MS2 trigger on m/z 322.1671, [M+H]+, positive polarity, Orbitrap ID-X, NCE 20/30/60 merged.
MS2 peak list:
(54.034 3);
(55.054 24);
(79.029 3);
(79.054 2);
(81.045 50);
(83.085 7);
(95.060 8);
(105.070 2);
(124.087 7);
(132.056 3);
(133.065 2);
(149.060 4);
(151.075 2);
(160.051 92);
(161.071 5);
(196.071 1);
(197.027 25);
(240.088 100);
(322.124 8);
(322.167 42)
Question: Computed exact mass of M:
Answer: 321.1590
Question: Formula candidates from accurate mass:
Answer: C15H20FN5O2 (-0.9 ppm), C10H21ClFN9 (+1.8 ppm), C18H19N5O (+2.7 ppm), C10H20F5N5O (+3.2 ppm); 15 CHNOPSFCl formulas within 5 ppm
Question: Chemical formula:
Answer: C18H19N5O
Question: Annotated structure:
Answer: O=C(Nc1nc2ccccc2n1C1CCCCC1)c1ccncn1
